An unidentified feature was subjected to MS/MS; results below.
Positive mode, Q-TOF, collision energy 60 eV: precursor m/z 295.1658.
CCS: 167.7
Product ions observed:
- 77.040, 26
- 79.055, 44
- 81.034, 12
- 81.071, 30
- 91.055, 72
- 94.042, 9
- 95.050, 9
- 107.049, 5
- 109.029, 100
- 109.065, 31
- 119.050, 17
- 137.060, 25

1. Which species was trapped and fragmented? [M+H]+
2. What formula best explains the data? C15H22N2O4
3. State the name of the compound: N-({4-[3-(propan-2-yl)furan-2-carbonyl]morpholin-2-yl}methyl)acetamide
4. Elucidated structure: CC(=O)NCC1CN(C(=O)c2occc2C(C)C)CCO1
